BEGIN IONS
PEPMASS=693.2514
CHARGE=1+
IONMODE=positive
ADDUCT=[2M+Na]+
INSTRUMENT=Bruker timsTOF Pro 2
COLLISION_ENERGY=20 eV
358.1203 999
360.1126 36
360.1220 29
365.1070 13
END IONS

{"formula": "C16H21N3O3S", "precursor_ion": "C32H42N6NaO6S2+"}
